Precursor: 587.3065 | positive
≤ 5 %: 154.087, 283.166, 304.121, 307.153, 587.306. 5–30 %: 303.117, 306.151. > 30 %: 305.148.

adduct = [2M+Na]+
neutral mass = 282.1580
formula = C14H22N2O4
groups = carboxylic acid; amide; lactam; pyrrolidine
smiles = O=C(O)CC1CCCN1C(=O)CN1CCCCCC1=O
instrument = Bruker timsTOF Pro 2
collision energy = 20 eV
ccs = 232.1
